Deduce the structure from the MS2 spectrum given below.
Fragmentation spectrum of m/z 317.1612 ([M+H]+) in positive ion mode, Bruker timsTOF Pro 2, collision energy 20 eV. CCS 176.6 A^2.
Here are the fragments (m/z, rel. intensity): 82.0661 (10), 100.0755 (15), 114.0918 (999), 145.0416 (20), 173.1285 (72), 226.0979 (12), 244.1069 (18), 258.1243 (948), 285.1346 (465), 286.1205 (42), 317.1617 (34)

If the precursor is [M+H]+, then M = 317.1612 - 1.0073 = 316.1539 Da.
37 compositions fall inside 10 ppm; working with C16H20N4O3 (+1.2 ppm; RDBE 9).
Proposed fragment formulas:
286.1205 C15H16N3O3+, loss of methylamine (CH5N)
285.1346 C15H17N4O2+, loss of methanol (CH4O)
258.1243 C14H16N3O2+, loss of C2H5NO
173.1285 C8H17N2O2+, loss of C8H4N2O
114.0918 C6H12NO+, loss of C10H9N3O2
Portions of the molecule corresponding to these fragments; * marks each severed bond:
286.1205 *C(=O)C1(COC)CCCN1C(=O)Cc1ccc(C#N)nc1
285.1346 *CC1(C(=O)NC)CCCN1C(=O)Cc1ccc(C#N)nc1
258.1243 *C1(COC)CCCN1C(=O)Cc1ccc(C#N)nc1
173.1285 *N1CCCC1(COC)C(=O)NC
Matched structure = 1-[2-(6-cyanopyridin-3-yl)acetyl]-2-(methoxymethyl)-N-methylpyrrolidine-2-carboxamide, C16H20N4O3, CNC(=O)C1(COC)CCCN1C(=O)Cc1ccc(C#N)nc1
